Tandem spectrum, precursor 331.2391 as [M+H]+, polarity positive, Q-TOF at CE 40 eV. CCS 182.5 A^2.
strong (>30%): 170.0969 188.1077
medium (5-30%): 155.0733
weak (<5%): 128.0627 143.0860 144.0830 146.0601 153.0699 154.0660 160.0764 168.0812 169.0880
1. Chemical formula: C20H30N2O2
2. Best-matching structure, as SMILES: COC1CCN(C(=O)c2cc(C)ccc2N2CCCC2)CC1(C)C
